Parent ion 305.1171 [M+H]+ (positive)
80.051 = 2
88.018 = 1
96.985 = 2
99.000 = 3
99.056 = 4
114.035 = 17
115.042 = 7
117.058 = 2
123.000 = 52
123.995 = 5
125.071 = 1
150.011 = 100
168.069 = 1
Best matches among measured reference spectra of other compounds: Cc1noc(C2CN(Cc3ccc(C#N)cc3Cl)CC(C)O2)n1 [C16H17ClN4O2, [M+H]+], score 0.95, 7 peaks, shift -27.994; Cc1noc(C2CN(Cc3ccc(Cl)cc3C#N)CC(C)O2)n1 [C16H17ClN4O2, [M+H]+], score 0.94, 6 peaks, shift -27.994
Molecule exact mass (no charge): 304.1091
Possible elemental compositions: C12H17F5O3 (+0.1 ppm), C15H17ClN4O (+2.4 ppm), C12H20F4O2S (-7.2 ppm), C12H23ClF2O2S (+7.5 ppm), C11H21N4O2PS (-8.1 ppm); 52 CHNOPSFCl formulas within 10 ppm
Composition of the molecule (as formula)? C15H17ClN4O
Exercise: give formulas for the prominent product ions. 150.011 C8H5ClN+, 123.000 C7H4Cl+, 115.042 C8H5N+, 114.035 C8H4N+, 99.056 C4H7N2O+
What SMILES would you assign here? CN1C(=O)NC2CN(Cc3ccc(Cl)cc3C#N)CCC21
State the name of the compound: 2-{[(3aR,7aS)-1-methyl-2-oxo-octahydro-1H-imidazo[4,5-c]pyridin-5-yl]methyl}-5-chlorobenzonitrile
Instrument: Bruker timsTOF Pro 2
CE: 60 eV
CCS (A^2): 171.2
